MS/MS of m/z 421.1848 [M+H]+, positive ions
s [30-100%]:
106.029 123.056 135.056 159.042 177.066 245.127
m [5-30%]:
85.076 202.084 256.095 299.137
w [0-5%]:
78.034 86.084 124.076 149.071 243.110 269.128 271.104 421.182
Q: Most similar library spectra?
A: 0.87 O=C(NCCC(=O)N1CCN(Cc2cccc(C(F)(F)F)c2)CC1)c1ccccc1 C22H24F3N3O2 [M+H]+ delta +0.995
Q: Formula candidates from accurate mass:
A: C13H25ClF4N8O (-0.2 ppm), C21H23F3N4O2 (+0.5 ppm), C20H30F2O5S (-1.6 ppm), C15H33FN2O6S2 (+2.7 ppm); 154 CHNOPSFCl formulas within 10 ppm
Q: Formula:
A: C21H23F3N4O2
Q: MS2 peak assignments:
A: 245.127 C12H16F3N2+, 177.066 C9H9N2O2+, 135.056 C7H7N2O+, 123.056 C6H7N2O+, 106.029 C6H4NO+
Q: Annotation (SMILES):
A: O=C(NCCC(=O)N1CCN(Cc2cccc(C(F)(F)F)c2)CC1)c1ccncc1
Q: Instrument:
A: Bruker timsTOF Pro 2
Q: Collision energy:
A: 40 eV
Q: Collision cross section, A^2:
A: 192.6
